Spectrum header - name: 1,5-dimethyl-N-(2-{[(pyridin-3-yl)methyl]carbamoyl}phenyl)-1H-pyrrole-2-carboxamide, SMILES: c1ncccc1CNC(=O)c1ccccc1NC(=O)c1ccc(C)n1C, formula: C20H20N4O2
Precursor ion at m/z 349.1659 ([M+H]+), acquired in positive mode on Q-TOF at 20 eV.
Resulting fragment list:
**intense [30-100%]** 122.060 [C7H8NO+], 241.098 [C14H13N2O2+]
**moderate [5-30%]** 109.076 [C6H9N2+], 254.093 [C14H12N3O2+]
**faint [0-5%]** 96.081 [C6H10N+]
CCS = 175.5
